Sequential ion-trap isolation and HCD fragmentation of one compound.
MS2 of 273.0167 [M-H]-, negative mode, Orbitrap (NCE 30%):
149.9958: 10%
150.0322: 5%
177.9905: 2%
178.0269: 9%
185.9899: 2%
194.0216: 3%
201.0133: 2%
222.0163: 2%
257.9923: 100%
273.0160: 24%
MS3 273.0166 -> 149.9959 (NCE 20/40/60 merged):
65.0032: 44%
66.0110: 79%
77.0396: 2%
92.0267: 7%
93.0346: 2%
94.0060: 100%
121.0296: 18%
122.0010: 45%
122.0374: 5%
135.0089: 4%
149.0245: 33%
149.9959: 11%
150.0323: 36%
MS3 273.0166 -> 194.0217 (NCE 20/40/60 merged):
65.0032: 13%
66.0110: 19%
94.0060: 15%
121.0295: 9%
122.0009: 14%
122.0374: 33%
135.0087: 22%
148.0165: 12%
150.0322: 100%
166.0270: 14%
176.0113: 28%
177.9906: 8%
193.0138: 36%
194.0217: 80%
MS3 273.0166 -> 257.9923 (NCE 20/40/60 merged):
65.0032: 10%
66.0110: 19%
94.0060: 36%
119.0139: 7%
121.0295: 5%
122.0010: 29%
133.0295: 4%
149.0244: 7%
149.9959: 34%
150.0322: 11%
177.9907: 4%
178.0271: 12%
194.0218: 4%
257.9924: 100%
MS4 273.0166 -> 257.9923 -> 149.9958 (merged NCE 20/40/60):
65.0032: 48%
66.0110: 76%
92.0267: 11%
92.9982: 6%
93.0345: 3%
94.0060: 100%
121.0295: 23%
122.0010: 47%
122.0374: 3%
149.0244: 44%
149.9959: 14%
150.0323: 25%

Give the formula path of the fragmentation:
C11H10ClO6- -(C4H8ClO2)-> C7H2O4-
C11H10ClO6- -(C2H4ClO)-> C9H6O5-
C11H10ClO6- -(CH3)-> C10H7ClO6- -(C3H5ClO2)-> C7H2O4-
Formula	C11H11ClO6
Smiles	COc1c(O)c(Cl)c2c(c1O)C(=O)OC(C)C2O
